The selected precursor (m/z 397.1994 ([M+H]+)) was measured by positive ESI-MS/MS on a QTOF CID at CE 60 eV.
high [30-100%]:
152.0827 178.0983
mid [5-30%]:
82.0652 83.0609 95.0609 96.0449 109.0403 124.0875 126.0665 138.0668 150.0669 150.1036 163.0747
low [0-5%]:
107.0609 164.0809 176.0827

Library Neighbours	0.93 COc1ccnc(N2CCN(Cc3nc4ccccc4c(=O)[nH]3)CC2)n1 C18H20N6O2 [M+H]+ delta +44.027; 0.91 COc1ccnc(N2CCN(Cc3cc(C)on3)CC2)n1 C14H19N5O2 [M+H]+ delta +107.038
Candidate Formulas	C20H24N6O3 (+2.9 ppm), C12H29ClN10OS (-3.5 ppm), C14H28F4N2O6 (+9.5 ppm); 84 CHNOPSFCl formulas within 10 ppm
Formula	C20H24N6O3
Fragments	178.0983 C9H12N3O+, 152.0827 C7H10N3O+, 109.0403 C5H5N2O+
Smiles	CCOc1ccc(-c2noc(CN3CCN(c4nccc(OC)n4)CC3)n2)cc1
